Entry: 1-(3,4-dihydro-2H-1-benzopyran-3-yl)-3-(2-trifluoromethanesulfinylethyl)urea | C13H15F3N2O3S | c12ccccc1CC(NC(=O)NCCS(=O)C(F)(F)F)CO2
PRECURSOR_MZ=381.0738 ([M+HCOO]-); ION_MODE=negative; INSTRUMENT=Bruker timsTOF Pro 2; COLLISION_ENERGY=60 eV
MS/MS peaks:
170.0605 5% "C11H8NO-", 143.0493 2%, 119.0499 5% "C8H7O-", 116.9628 100% "CF3OS-", 107.0504 14% "C7H7O-", 98.0065 2%, 83.0249 7% "C3H3N2O-", 70.9842 3% "C2HNS-", 68.9960 20% "CF3-"
